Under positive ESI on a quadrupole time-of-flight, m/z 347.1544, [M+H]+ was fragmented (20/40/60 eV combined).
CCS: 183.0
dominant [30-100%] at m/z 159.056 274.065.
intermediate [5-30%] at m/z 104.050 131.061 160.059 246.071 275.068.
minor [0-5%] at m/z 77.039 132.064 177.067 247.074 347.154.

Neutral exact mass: 346.1463
Formula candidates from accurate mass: C12H26O11 (-1.1 ppm), C9H24ClFN8OS (+1.4 ppm), C17H22N4O2S (+2.2 ppm), C12H22F4N4OS (+6.0 ppm), C12H20F2N8S (-8.2 ppm); 68 CHNOPSFCl formulas within 10 ppm
Molecular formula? C17H22N4O2S
Structure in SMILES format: CCC(C)NC(=O)C1CSCN1C(=O)c1cn2ccc(C)cc2n1
